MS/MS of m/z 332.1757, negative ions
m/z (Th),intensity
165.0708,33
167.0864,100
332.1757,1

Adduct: [M-H]-. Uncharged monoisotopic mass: 333.1841. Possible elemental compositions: C14H20FN9 (+1.2 ppm), C10H25F2N5O5 (+1.8 ppm), C15H28ClN3O3 (+3.2 ppm), C21H23N3O (-3.4 ppm); 11 CHNOPSFCl formulas within 5 ppm. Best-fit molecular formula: C21H23N3O. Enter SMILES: c1(C(C(=O)Nc2cc(C)nn2C(C)C)c2ccccc2)ccccc1. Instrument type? Orbitrap ID-X, MSn scans merged into one pseudo-MS2. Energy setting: stepped or merged NCE 20/30/40/60.
